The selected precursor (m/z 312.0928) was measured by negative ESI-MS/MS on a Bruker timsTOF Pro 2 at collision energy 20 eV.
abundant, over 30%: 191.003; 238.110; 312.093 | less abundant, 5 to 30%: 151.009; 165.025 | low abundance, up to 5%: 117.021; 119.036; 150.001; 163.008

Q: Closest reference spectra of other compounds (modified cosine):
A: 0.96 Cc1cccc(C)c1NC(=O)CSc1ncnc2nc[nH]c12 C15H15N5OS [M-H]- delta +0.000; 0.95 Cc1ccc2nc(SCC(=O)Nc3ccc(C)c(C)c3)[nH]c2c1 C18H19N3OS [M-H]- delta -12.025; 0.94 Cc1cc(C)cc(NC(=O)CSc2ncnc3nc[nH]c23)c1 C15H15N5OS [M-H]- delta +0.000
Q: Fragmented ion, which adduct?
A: [M-H]-
Q: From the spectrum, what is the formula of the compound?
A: C15H15N5OS
Q: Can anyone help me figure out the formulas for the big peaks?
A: 191.003 C7H3N4OS-, 165.025 C6H5N4S-, 151.009 C5H3N4S-
Q: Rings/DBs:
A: 11
Q: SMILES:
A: N(C(=O)CSc1ncnc2nc[nH]c12)c1cccc(CC)c1
